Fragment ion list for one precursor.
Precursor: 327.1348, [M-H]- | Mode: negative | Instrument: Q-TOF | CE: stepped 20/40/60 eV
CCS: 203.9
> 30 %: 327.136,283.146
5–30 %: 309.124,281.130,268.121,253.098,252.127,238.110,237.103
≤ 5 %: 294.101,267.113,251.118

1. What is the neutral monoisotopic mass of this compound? 328.1423
2. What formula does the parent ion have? C18H19N2O4-
3. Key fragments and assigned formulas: 309.124 C18H17N2O3-, 283.146 C17H19N2O2-, 268.121 C16H16N2O2-
4. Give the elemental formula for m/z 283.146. C17H19N2O2-
5. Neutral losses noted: H2O (water) to 309.124, CO2 (carbon dioxide) to 283.146
6. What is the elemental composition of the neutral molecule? C18H20N2O4
7. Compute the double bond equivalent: 10
8. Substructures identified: carboxylic acid, methoxy, benzene ring, pyrimidine
9. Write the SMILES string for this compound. COCc1cccc(C=Cc2nc(C)c(CCC(=O)O)c(=O)[nH]2)c1
